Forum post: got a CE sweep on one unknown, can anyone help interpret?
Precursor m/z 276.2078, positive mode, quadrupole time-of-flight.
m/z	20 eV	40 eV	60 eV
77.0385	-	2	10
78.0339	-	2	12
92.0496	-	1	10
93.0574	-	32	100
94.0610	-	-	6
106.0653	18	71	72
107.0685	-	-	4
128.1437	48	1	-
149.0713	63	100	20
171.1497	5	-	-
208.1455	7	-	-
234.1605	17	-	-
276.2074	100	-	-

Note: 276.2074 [C16H26N3O+] is the top peak at low CE, replaced by 93.0574 [C6H7N+] once the energy is high.
Adduct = [M+H]+
Fragments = 234.1605 C13H20N3O+; 149.0713 C8H9N2O+; 128.1437 C8H18N+; 106.0653 C7H8N+; 93.0574 C6H7N+; 78.0339 C5H4N+; 77.0385 C6H5+
Formula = C16H25N3O
Smiles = c1ncccc1CCNC(=O)N(CC1CCC1)C(C)C
